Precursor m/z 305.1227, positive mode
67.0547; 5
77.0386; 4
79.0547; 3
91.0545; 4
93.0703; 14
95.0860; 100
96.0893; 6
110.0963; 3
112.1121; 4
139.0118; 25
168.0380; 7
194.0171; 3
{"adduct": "[M+H]+", "neutral_mass": "304.1147", "candidate_formulas": "C12H15F3N4O2 (+2.3 ppm), C12H23F3OS2 (+3.9 ppm), C10H21FO9 (-5.1 ppm); 41 CHNOPSFCl formulas within 10 ppm", "formula": "C12H15F3N4O2", "smiles": "O=C(NCc1nc(C(F)(F)F)no1)NC1CCC=CCC1", "instrument": "Bruker timsTOF Pro 2", "collision_energy": "40 eV", "ccs": "168.5"}
